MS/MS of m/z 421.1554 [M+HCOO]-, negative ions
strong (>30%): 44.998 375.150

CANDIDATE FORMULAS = C13H27F2N2O6P (-0.8 ppm), C18H24N4O3S (+0.8 ppm), C20H25ClF4 (-2.4 ppm), C16H26F5O2P (-4.9 ppm); 51 CHNOPSFCl formulas within 5 ppm
FORMULA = C18H24N4O3S
RDBE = 9
SMILES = Cn1cc(CCCNC(=O)c2cccc(S(=O)(=O)N3CCCC3)c2)cn1
INSTRUMENT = Orbitrap ID-X
COLLISION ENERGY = NCE 20
